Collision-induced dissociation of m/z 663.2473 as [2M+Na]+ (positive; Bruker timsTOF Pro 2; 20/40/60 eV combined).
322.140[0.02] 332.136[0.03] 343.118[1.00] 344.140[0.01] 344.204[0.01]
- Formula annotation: C15H17FN4O3
- Number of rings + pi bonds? 9
